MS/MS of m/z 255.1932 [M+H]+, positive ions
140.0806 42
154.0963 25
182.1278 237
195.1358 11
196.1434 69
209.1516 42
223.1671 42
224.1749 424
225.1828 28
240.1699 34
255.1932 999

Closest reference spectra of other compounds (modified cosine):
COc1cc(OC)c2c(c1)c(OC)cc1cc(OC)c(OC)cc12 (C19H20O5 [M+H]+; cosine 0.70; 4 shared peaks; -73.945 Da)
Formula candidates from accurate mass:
C13H25F3O (+0.7 ppm), C11H22N6O (+1.6 ppm), C8H23FN6O2 (-2.9 ppm)
What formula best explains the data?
C11H22N6O
Product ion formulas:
240.1699 C10H20N6O+; 224.1749 C10H20N6+; 223.1671 C10H19N6+; 209.1516 C9H17N6+; 140.0806 C4H8N6+
Assigned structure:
CCCNc1nc(NCCC)nc(N(C)OC)n1
Instrument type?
Orbitrap ID-X
Energy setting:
NCE 20%
